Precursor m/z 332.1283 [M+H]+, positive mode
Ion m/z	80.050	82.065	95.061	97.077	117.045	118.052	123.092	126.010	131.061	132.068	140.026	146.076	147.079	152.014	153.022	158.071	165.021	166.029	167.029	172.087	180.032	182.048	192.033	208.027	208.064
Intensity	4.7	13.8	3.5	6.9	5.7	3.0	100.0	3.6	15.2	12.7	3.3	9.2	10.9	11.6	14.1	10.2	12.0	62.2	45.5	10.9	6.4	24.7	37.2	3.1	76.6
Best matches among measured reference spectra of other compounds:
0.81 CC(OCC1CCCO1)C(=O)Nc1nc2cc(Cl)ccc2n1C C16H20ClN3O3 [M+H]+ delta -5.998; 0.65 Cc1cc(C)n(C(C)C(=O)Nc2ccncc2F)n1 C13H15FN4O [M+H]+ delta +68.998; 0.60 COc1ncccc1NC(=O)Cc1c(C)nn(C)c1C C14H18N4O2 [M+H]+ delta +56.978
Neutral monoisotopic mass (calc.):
331.1200
Candidate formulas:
C13H27ClFNOS2 (+1.1 ppm), C16H18ClN5O (+3.1 ppm), C10H19F2N3O7 (+5.8 ppm); 61 CHNOPSFCl formulas within 10 ppm
Which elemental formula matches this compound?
C16H18ClN5O
Functional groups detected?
amide, benzene ring, imidazole, pyrazole, aryl chloride
Structure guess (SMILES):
C(C)(C(=O)Nc1nc2cccc(Cl)c2n1C)n1nc(C)cc1C
Instrument:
Bruker timsTOF Pro 2
Which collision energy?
60 eV
Collision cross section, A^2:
180.0
